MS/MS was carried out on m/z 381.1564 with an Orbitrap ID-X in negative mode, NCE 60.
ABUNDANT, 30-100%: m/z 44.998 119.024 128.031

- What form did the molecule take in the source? [M+HCOO]-
- What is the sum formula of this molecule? C19H20N4O2
- What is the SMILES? O(c1ncccc1C#N)C1CCN(C(=O)Nc2cccc(C)c2)CC1
